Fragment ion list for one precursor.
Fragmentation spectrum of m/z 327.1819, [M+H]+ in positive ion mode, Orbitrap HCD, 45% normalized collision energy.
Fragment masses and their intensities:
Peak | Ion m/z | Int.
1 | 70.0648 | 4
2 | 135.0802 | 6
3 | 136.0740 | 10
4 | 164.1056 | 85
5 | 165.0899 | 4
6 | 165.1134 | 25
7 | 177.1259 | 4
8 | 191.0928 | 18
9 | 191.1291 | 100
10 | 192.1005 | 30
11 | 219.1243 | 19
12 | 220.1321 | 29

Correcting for [M+H]+, the parent compound comes out at 327.1819 - 1.0073 = 326.1746 Da.
Formula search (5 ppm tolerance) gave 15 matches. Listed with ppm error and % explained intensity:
C9H24FN8O2P +0.7 ppm, 91%
C18H22N4O2 +1.1 ppm, 100%
C15H23FN4O3 -2.4 ppm, 100%
C13H23ClN8 +3.7 ppm, 98%
Rather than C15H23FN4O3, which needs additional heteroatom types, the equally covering C18H22N4O2 is selected (+1.1 ppm, RDBE 10).
Annotated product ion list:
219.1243 C11H15N4O+, loss of C7H8O
192.1005 C9H12N4O+, loss of C9H11O
191.1291 C10H15N4+, loss of C8H8O2
165.1134 C8H13N4+, loss of C10H10O2
164.1056 C8H12N4+, loss of C10H11O2
Fragment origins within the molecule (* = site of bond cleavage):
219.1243 *C(C)C(=O)Nc1cc(N2CCCC2)ncn1
192.1005 *C(=O)Nc1cc(N2CCCC2)ncn1
165.1134 *Nc1cc(N2CCCC2)ncn1
164.1056 *Nc1cc(N2CCCC2)ncn1
Conclusion: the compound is Cc1cccc(OC(C)C(=O)Nc2cc(N3CCCC3)ncn2)c1, formula C18H22N4O2.
